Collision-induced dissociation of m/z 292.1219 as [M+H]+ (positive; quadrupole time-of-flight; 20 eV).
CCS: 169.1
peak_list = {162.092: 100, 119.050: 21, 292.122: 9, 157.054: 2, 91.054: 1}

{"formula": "C15H18ClN3O", "precursor_ion": "C15H19ClN3O+", "name": "N-[2-(4-chloro-3,5-dimethyl-1H-pyrazol-1-yl)ethyl]-4-methylbenzamide", "smiles": "Cc1ccc(C(=O)NCCn2nc(C)c(Cl)c2C)cc1"}
